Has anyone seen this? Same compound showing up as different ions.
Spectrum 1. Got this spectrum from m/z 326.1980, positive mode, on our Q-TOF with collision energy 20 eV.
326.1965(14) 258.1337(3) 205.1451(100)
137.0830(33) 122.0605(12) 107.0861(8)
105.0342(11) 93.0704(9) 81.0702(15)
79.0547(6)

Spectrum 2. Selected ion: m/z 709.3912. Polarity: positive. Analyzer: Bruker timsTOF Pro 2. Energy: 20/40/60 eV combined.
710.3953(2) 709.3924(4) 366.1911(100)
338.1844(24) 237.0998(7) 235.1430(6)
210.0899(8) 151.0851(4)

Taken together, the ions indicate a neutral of 343.2013 from 326.1980 as [M+H-H2O]+; 343.2010 from 709.3912 as [2M+Na]+.
Question: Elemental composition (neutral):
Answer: C18H25N5O2
Question: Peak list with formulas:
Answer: from the [2M+Na]+ precursor, 366.1911 C18H25N5NaO2+; 210.0899 C12H13NNaO+
Question: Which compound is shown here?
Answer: N-{1-[2-(3-hydroxy-3-methylbutyl)-2H-1,2,3,4-tetrazol-5-yl]cyclopentyl}benzamide
Question: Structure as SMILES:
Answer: CC(C)(O)CCn1nnc(C2(NC(=O)c3ccccc3)CCCC2)n1
